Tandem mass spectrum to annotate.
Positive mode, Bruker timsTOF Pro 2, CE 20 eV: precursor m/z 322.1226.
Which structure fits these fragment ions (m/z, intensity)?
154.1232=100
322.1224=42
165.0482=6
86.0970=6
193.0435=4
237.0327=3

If [M+H]+ is correct, the neutral compound is 322.1226 - 1.0073 = 321.1153 Da.
formula_candidates=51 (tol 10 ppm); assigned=C15H19N3O3S; error=+1.9 ppm; rdbe=8
How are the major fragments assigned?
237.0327 C10H9N2O3S+, loss of piperidine (C5H11N)
193.0435 C9H9N2OS+, loss of C6H11NO2
165.0482 C8H9N2S+, loss of C7H11NO3
154.1232 C9H16NO+, loss of C6H4N2O2S
86.0970 C5H12N+, loss of C10H8N2O3S
Explained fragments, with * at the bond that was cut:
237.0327 *C(=O)CCCn1c(-c2cccs2)noc1=O
154.1232 *CCCC(=O)N1CCCCC1
86.0970 *N1CCCCC1
The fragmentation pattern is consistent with n1oc(=O)n(CCCC(=O)N2CCCCC2)c1-c1cccs1, formula C15H19N3O3S.
